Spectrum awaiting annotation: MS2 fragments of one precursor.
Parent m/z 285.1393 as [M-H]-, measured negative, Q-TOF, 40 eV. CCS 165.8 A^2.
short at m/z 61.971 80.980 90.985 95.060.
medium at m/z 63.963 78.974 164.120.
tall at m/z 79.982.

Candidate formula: C12H22N4O2S
Present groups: tertiary amine; sulfonamide; piperidine; pyrazole
What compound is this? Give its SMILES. C(CCS(N)(=O)=O)N1CCCC(c2cc(C)[nH]n2)C1
